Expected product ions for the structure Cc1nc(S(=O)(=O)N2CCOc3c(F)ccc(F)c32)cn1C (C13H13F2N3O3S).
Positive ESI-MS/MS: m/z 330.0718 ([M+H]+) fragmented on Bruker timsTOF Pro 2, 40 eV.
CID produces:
strong (>30%): 171.0498 156.0262 [C7H4F2NO+]
medium (5-30%): 159.0230 170.0419 [C8H6F2NO+] 95.0609 [C5H7N2+]
weak (<5%): 101.0178 96.0685 [C5H8N2+] 143.0300 [C7H5F2O+] 142.0474 [C7H6F2N+]
CCS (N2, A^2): 169.8
